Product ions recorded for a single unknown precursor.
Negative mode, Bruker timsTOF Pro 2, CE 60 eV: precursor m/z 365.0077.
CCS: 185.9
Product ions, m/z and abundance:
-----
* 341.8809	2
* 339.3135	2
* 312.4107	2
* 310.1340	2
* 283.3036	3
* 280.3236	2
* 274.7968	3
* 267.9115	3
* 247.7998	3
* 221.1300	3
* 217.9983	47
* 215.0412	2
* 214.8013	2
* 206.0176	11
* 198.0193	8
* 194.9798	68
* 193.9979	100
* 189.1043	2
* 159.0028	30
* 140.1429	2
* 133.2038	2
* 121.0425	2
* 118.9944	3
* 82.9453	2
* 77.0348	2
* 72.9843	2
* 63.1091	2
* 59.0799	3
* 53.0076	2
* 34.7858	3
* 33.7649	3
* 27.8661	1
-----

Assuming [M-H]-, subtracting the adduct gives 365.0077 + 1.0073 = 366.0150 Da for the neutral.
Of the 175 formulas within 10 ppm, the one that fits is C14H11Cl2F3N2O2 (0.0 ppm, RDBE 8).
Given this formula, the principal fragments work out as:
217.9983 C9H4ClF3N-, loss of C5H6ClNO2
193.9979 C7H4ClF3N-, loss of C7H6ClNO2
Substructure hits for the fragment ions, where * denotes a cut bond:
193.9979 *Nc1ccc(Cl)c(C(F)(F)F)c1
Identified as Cc1noc(Cl)c1CCC(=O)Nc1ccc(Cl)c(C(F)(F)F)c1 (molecular formula C14H11Cl2F3N2O2).
